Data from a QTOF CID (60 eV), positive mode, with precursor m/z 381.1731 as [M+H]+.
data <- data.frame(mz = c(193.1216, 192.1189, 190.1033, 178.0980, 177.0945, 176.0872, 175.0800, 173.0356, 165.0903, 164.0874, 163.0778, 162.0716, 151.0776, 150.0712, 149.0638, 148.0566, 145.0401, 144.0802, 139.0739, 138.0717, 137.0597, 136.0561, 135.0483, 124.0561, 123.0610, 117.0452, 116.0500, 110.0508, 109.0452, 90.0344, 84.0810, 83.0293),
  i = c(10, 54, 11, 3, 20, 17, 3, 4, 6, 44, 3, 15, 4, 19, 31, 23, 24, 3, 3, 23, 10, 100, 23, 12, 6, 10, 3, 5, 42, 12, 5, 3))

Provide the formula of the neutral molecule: C21H21FN4O2. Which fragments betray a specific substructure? 109.0452 = fluorobenzyl. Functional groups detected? amide, aniline nitrogen, benzene ring, piperidine, aryl fluoride. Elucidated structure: C1CCC(NC(=O)c2n[nH]c(=O)c3ccccc23)CN1c1ccc(F)cc1C. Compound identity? N-[1-(4-fluoro-2-methylphenyl)piperidin-3-yl]-4-oxo-3,4-dihydrophthalazine-1-carboxamide.
